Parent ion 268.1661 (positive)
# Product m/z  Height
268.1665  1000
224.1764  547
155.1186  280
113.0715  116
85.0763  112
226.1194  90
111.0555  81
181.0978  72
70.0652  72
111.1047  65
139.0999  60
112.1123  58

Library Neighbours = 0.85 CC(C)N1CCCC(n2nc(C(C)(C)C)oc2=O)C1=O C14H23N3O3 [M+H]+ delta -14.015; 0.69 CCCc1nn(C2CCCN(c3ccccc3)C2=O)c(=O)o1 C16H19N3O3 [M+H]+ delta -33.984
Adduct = [M+H]+
Neutral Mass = 267.1583
Formula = C13H21N3O3
Smiles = CCCc1nn(C2CCCN(C(C)C)C2=O)c(=O)o1
Instrument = Bruker timsTOF Pro 2
Collision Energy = 20/40/60 eV combined
Ccs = 161.3
